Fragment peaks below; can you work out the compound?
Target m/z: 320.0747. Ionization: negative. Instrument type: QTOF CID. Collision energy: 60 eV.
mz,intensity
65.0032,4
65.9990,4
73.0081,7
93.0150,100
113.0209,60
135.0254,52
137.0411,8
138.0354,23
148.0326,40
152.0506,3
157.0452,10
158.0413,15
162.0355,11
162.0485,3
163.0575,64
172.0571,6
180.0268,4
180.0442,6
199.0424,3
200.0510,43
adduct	[M-H]-
formula	C16H13F2NO4
name	5-{[1-(2,4-difluorophenyl)cyclobutyl]carbamoyl}furan-3-carboxylic acid
smiles	O=C(O)c1coc(C(=O)NC2(c3ccc(F)cc3F)CCC2)c1
